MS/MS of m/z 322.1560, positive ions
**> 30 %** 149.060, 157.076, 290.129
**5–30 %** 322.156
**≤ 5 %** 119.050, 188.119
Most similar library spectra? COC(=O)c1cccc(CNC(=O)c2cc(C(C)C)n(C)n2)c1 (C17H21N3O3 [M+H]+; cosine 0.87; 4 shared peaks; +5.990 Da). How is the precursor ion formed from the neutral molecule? [M+H]+. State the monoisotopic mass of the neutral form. 321.1477. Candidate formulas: C13H24ClF4NO (+1.5 ppm), C19H19N3O2 (+3.1 ppm), C9H17F2N9O2 (+4.3 ppm), C14H19F4N3O (+7.2 ppm), C9H23N9S2 (-9.5 ppm); 34 CHNOPSFCl formulas within 10 ppm. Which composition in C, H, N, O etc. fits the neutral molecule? C19H19N3O2. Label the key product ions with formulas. 290.129 C18H16N3O+, 157.076 C10H9N2+, 149.060 C9H9O2+. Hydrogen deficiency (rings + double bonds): 12. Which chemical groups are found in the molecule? amide, methoxy, benzene ring, pyrazole. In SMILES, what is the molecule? n1cccn1-c1ccccc1CNC(=O)c1ccccc1COC. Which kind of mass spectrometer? Bruker timsTOF Pro 2. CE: 20 eV.
